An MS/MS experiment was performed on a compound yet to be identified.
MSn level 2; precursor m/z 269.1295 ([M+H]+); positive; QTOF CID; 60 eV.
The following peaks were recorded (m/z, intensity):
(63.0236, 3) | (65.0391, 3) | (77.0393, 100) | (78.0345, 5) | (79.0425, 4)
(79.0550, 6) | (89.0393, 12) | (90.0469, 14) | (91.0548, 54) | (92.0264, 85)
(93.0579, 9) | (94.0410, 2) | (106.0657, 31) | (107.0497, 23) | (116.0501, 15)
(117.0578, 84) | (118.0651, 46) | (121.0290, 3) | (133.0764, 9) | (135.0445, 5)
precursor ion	C16H17N2O2+
fragments	118.0651 C8H8N+, 117.0578 C8H7N+, 92.0264 C6H4O+, 91.0548 C7H7+, 77.0393 C6H5+
diagnostic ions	77.0393 = phenyl
formula	C16H16N2O2
smiles	COc1cccc(C(=O)NC2CC2c2cccnc2)c1
